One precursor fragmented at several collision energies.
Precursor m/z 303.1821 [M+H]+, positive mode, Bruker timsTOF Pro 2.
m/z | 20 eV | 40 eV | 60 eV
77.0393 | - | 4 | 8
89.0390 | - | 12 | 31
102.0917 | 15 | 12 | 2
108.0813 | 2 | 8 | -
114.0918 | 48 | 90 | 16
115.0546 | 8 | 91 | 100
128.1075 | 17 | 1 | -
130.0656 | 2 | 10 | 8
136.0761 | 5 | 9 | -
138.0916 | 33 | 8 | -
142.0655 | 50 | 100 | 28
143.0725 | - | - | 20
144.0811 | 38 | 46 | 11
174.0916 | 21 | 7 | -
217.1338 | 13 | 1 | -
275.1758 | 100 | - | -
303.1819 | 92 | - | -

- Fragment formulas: 114.0918 C6H12NO+, 102.0917 C5H12NO+, 89.0390 C7H5+
- Predicted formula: C16H22N4O2
- Best-matching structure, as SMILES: c1c(CN2CCOCC2C)nnn1-c1cccc(COC)c1
- Assigned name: (3R)-4-({1-[3-(methoxymethyl)phenyl]-1H-1,2,3-triazol-4-yl}methyl)-3-methylmorpholine
